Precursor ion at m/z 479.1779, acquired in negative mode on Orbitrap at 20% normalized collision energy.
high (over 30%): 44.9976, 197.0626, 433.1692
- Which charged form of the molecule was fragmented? [M+HCOO]-
- Neutral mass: 434.1788
- Elemental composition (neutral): C21H27FN4O3S
- Looking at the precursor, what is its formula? C22H28FN4O5S-
- Assigned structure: C1CC(CNC(=O)Cc2ccc(S(=O)(=O)C(C)C)cc2)CCN1c1ncc(F)cn1
